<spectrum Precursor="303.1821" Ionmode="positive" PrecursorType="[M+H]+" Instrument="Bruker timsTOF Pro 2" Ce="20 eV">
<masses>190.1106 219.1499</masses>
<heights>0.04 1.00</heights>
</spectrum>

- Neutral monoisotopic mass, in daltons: 302.1743
- Top-ranked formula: C16H22N4O2
- Connectivity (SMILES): c1ccc(OC)c(N2CCN(C(C)c3nnc(C)o3)CC2)c1
- Putative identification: 1-(2-methoxyphenyl)-4-[1-(5-methyl-1,3,4-oxadiazol-2-yl)ethyl]piperazine
